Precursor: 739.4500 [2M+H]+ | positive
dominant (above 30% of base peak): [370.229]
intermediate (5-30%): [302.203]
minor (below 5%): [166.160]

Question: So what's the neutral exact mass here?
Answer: 369.2216
Question: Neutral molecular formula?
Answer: C22H28FN3O
Question: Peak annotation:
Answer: 370.229 C22H29FN3O+, 302.203 C18H25FN3+
Question: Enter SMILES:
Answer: N#Cc1c(F)cccc1N1CCC(C2CCCCCN2C(=O)C2CC2)CC1
Question: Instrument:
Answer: Bruker timsTOF Pro 2
Question: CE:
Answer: 40 eV
Question: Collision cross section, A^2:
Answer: 254.4
